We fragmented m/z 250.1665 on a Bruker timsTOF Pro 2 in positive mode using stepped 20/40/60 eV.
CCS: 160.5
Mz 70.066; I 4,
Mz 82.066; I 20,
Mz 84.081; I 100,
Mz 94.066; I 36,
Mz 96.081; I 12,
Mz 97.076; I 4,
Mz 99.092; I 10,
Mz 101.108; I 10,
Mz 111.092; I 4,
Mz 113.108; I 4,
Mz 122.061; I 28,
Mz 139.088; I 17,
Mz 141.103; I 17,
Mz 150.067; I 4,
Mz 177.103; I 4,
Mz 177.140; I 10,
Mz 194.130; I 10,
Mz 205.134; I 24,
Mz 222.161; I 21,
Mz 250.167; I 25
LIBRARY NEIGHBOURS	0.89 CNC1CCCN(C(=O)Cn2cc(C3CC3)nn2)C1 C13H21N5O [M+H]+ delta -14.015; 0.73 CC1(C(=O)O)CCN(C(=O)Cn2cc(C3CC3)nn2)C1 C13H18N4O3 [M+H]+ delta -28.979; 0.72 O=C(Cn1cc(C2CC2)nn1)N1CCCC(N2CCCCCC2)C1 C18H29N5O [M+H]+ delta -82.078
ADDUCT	[M+H]+
FORMULA	C12H19N5O
PRECURSOR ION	C12H20N5O+
DIAGNOSTIC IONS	84.081 = tetrahydropyridinium (piperidine type)
GROUPS	amide, primary amine, piperidine
SMILES	NC1CCCN(C(=O)Cn2cc(C3CC3)nn2)C1
